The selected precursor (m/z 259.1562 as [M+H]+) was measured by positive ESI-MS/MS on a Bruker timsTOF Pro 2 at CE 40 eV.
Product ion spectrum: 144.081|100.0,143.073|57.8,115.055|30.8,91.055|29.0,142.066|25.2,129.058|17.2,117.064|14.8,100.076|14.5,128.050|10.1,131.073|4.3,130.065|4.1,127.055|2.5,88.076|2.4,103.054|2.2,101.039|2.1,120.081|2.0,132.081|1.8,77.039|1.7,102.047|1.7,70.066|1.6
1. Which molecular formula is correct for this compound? C14H18N4O
2. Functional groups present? tertiary amine; benzene ring; morpholine
3. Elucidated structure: Cc1ccc(-n2cc(CN3CCOCC3)nn2)cc1
